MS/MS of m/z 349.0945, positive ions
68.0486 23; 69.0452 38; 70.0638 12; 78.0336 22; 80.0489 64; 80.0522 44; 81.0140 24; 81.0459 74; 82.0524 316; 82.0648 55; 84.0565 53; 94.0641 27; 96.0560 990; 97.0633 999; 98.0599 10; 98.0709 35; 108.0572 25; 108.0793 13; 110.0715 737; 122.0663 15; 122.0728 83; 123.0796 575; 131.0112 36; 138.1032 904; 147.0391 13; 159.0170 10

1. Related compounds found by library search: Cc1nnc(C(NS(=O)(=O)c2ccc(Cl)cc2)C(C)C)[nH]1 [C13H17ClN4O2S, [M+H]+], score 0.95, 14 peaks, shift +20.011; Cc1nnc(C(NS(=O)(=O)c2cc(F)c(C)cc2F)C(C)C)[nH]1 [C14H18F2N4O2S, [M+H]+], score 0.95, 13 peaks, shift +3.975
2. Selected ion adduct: [M+H]+
3. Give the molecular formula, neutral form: C13H15F3N4O2S
4. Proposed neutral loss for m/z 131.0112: C7H14N4O2S
5. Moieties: sulfonamide, benzene ring, aryl fluoride
6. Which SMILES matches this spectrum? Cc1nnc(C(NS(=O)(=O)c2cc(F)c(F)c(F)c2)C(C)C)[nH]1
7. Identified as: 3,4,5-trifluoro-N-[2-methyl-1-(5-methyl-4H-1,2,4-triazol-3-yl)propyl]benzene-1-sulfonamide
8. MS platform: Bruker timsTOF Pro 2
9. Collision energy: 60 eV
10. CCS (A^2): 176.6
